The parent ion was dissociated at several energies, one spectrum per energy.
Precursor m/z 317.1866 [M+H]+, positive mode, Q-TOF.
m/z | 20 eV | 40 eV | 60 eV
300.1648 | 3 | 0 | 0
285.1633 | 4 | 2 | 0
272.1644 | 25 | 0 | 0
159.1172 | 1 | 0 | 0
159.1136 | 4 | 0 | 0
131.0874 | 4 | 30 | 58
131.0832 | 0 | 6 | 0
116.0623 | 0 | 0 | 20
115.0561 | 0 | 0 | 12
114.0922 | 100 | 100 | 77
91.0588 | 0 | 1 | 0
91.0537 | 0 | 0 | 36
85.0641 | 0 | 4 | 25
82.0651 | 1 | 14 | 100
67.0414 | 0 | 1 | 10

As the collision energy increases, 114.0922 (C6H12NO+) gives way to 82.0651 (C5H8N+) as the dominant ion.
{"formula": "C18H24N2O3", "smiles": "COCC1(C(N)=O)CCCN1C(=O)Cc1ccc2c(c1)CCC2"}
